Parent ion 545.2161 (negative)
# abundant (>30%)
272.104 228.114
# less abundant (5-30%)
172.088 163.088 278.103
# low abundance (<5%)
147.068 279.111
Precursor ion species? [2M-H]-
Proposed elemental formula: C14H15N3O3
The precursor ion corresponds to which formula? C28H29N6O6-
Give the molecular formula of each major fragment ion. 272.104 C14H14N3O3-; 228.114 C13H14N3O-; 172.088 C10H10N3-
Detected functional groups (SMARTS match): carboxylic acid, amide, benzene ring, pyrazole
Give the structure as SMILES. CCC(=O)Nc1cccc(-n2ncc(C(=O)O)c2C)c1
Instrument: Bruker timsTOF Pro 2
CE: stepped 20/40/60 eV
CCS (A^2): 243.3
